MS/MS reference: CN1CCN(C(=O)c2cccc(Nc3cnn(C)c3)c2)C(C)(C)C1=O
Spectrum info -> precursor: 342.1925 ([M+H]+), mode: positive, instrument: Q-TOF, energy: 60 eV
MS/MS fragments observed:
strong (>30%): 104.050 145.077 155.061 157.064 171.080 172.088
medium (5-30%): 118.065 128.050
Collision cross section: 184.6
